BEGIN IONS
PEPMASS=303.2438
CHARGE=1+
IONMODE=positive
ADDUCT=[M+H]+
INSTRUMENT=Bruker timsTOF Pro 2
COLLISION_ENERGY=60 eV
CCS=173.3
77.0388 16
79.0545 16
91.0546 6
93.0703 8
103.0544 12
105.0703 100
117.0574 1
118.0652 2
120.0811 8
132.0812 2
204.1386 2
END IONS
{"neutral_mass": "302.2358", "precursor_ion": "C19H31N2O+", "fragments": "120.0811 C8H10N+; 105.0703 C8H9+; 103.0544 C8H7+; 93.0703 C7H9+; 91.0546 C7H7+; 79.0545 C6H7+; 77.0388 C6H5+", "diagnostic_ions": "91.0546 = benzyl/tropylium, 77.0388 = phenyl", "formula": "C19H30N2O", "rdbe": "6", "groups": "alcohol, secondary amine, tertiary amine, benzene ring, piperidine", "smiles": "CC(NCc1ccccc1CN1CCC(O)CC1)C1CCC1"}
